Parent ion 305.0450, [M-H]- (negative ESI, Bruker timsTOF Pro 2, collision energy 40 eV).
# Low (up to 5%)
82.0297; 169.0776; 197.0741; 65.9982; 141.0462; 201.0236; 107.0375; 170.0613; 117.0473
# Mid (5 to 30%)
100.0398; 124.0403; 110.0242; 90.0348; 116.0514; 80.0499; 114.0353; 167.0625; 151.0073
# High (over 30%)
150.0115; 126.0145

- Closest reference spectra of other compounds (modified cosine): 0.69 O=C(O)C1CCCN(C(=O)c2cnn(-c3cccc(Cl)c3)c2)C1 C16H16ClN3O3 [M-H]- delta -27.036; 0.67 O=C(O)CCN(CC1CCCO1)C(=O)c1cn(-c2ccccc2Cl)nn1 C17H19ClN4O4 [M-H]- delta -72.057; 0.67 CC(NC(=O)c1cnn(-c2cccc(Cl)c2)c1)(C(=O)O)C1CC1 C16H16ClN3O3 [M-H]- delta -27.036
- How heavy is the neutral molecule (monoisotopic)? 306.0520
- So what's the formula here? C13H11ClN4O3
- Give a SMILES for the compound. Clc1ccccc1-n1cc(C(=O)NC2(C(=O)O)CC2)nn1
